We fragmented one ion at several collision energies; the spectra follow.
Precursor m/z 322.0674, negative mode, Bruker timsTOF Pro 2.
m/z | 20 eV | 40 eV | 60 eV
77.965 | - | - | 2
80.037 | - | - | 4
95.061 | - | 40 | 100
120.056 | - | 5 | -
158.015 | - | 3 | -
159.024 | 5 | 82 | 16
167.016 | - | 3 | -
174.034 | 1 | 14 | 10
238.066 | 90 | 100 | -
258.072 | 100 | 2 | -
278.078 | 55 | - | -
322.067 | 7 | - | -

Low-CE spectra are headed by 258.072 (C10H13FN3O2S-); high-CE spectra are headed by 95.061 (C5H7N2-).
What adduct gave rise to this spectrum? [M-H]-. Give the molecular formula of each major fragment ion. 278.078 C10H14F2N3O2S-; 258.072 C10H13FN3O2S-; 238.066 C10H12N3O2S-; 174.034 C5H8N3O2S-; 159.024 C5H7N2O2S-; 95.061 C5H7N2-. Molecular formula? C11H15F2N3O4S. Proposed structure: Cc1nn(C)cc1S(=O)(=O)N1CCC(F)(F)C(C(=O)O)C1.
